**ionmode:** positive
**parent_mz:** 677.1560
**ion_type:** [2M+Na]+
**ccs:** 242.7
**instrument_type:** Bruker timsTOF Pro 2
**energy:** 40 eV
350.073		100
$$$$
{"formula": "C14H12F3N3O3"}
